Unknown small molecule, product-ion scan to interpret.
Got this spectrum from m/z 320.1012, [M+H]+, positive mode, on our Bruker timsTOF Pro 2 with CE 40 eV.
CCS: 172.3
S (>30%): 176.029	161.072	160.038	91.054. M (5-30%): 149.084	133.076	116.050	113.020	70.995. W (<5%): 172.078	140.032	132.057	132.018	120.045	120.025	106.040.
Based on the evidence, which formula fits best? C16H12F3N3O
Proposed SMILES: Fc1cc(F)c(NCc2nnc(Cc3ccccc3)o2)cc1F
